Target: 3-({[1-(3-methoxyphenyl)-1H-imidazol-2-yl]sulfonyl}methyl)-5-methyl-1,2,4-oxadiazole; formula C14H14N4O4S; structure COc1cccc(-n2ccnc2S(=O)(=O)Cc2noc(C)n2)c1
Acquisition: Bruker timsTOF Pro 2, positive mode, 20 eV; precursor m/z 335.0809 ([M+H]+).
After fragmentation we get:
Mz 175.0874 Int 77; Mz 193.0439 Int 6; Mz 202.0985 Int 3; Mz 212.0830 Int 4; Mz 221.0388 Int 14; Mz 229.1093 Int 2; Mz 239.0496 Int 95; Mz 271.1197 Int 7; Mz 293.0708 Int 5; Mz 335.0821 Int 100
